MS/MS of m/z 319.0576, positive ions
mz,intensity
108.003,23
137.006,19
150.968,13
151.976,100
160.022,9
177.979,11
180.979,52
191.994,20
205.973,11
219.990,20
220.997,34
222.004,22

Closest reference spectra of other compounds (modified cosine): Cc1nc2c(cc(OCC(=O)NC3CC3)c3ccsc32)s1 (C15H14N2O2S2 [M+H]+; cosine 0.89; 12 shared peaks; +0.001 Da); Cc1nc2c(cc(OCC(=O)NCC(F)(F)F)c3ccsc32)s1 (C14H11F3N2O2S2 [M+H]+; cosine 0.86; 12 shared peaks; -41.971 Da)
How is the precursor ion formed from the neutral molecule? [M+H]+
Exact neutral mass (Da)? 318.0497
Which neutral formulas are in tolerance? C11H17ClF2O4S (-0.3 ppm), C15H14N2O2S2 (+2.1 ppm), C8H17ClFN4O2PS (+6.6 ppm), C11H12ClFN4O4 (-8.8 ppm); 86 CHNOPSFCl formulas within 10 ppm
What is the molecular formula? C15H14N2O2S2
Fragment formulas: 222.004 C10H8NOS2+, 220.997 C10H7NOS2+, 219.990 C10H6NOS2+, 205.973 C9H4NOS2+, 191.994 C9H6NS2+, 177.979 C8H4NS2+
Tentative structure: C=CCNC(=O)COc1cc2sc(C)nc2c2sccc12
Instrument: Bruker timsTOF Pro 2
CE: 60 eV
CCS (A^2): 176.4
